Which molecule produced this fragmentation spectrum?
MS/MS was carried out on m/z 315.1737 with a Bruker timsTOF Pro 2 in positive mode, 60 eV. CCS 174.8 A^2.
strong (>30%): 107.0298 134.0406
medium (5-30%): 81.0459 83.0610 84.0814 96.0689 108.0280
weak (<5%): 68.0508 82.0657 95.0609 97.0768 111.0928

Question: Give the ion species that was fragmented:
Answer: [M+H]+
Question: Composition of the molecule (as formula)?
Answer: C16H19FN6
Question: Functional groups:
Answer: tertiary amine; nitrile; benzene ring; pyrrolidine; aryl fluoride
Question: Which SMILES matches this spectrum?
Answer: c1cn(C2CN(Cc3cccc(C#N)c3F)CC2N(C)C)nn1
